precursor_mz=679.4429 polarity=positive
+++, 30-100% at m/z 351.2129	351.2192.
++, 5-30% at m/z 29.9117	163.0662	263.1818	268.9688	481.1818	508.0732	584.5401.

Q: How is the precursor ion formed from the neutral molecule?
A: [2M+Na]+
Q: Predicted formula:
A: C19H28N4O
Q: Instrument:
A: Bruker timsTOF Pro 2
Q: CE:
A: 60 eV
Q: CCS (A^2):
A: 261.0
